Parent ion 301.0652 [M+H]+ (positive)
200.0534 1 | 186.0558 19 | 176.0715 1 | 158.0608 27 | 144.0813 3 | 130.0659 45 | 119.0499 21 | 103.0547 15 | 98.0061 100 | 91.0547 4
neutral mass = 300.0569
candidate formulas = C10H15F3N2OS2 (+0.4 ppm), C8H12N8OS2 (+1.2 ppm), C15H12N2O3S (+3.5 ppm), C11H16F3O2PS (+6.2 ppm), C8H9FN8O2S (+8.7 ppm); 64 CHNOPSFCl formulas within 10 ppm
formula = C15H12N2O3S
smiles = Cc1ccc(-c2ocnc2C(=O)OCc2nccs2)cc1
instrument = Bruker timsTOF Pro 2
collision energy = 40 eV
ccs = 167.8
